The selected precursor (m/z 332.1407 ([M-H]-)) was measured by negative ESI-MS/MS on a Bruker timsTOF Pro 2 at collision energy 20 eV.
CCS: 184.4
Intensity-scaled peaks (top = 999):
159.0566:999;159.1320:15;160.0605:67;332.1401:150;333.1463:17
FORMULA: C20H19N3O2
SMILES: O=C(Cc1n[nH]c(=O)c2ccccc12)Nc1cccc2c1CCCC2
NAME: 2-(4-oxo-3,4-dihydrophthalazin-1-yl)-N-(5,6,7,8-tetrahydronaphthalen-1-yl)acetamide
